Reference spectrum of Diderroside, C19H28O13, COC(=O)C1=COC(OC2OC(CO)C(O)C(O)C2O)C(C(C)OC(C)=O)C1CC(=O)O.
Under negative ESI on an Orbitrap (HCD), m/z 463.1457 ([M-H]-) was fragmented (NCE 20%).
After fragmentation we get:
59.0135|0.99 "C2H3O2-";89.0242|0.70 "C3H5O3-";101.0242|0.36 "C4H5O3-";119.0349|0.37 "C4H7O4-";179.0558|0.40 "C6H11O6-"
241.0706|1.00 "C11H13O6-"
